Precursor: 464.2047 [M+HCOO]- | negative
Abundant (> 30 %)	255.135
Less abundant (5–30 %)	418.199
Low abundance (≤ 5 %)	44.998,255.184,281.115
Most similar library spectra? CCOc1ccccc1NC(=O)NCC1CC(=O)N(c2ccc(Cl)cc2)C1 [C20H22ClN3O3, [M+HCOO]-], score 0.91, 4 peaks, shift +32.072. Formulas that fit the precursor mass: C22H25N7O2 (-1.1 ppm), C19H31F2N3O3S (+2.6 ppm), C24H34ClNOS (+3.7 ppm); 56 CHNOPSFCl formulas within 5 ppm. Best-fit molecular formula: C22H25N7O2. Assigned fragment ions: 418.199 C22H24N7O2-, 281.115 C14H13N6O-. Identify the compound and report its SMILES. c1ccc(NC(=O)N2CCN(c3ccc(Nc4cccnc4)nn3)CC2)c(OCC)c1. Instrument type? Orbitrap ID-X. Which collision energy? 20% (normalized).
